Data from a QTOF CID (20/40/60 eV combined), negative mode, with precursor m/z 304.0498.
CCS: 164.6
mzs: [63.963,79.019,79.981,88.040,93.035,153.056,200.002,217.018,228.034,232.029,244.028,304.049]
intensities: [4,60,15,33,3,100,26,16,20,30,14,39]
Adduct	[M-H]-
Neutral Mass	305.0569
Formula	C11H15NO7S
Smiles	CC(NS(=O)(=O)c1c(C)oc(C)c1C(=O)OC)C(=O)O
